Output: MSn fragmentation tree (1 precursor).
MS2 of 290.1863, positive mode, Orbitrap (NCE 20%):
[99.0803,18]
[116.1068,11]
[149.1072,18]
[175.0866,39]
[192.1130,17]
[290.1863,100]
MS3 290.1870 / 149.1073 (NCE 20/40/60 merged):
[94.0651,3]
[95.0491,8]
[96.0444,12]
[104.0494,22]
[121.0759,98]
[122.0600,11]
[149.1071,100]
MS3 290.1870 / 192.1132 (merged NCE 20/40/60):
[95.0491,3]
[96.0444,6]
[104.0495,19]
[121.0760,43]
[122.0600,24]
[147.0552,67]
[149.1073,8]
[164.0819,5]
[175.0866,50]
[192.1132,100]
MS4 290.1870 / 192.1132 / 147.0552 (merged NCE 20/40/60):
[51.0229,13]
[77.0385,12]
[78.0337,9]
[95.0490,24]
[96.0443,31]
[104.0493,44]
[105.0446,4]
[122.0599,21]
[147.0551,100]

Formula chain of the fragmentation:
C16H24N3O2+, minus C7H11NO2 gives C9H13N2+
C16H24N3O2+, minus C6H10O gives C10H14N3O+, minus C2H7N gives C8H7N2O+
Precursor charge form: [M+H]+. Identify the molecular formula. C16H23N3O2. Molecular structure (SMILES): CC1OCCC1(C)NC(=O)Nc1ccc(C2CCC2)cn1.
